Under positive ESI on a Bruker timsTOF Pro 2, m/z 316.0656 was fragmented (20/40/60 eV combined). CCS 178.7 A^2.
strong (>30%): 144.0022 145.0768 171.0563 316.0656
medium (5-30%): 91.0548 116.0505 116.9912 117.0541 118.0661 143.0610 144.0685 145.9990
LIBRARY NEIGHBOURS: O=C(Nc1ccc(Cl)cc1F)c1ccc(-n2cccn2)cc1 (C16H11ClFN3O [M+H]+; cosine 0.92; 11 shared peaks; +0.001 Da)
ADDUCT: [M+H]+
NEUTRAL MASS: 315.0575
CANDIDATE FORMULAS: C16H11ClFN3O (+2.7 ppm), C9H19ClN3O3PS (+3.2 ppm), C6H14F4N3O5P (-7.6 ppm), C13H15ClFN3OS (-8.0 ppm), C11H20Cl2NO3P (+8.1 ppm); 60 CHNOPSFCl formulas within 10 ppm
FORMULA: C16H11ClFN3O
FRAGMENTS: 144.0685 C9H8N2+, 144.0022 C6H4ClFN+
SMILES: O=C(Nc1ccc(F)cc1Cl)c1ccc(-n2cccn2)cc1
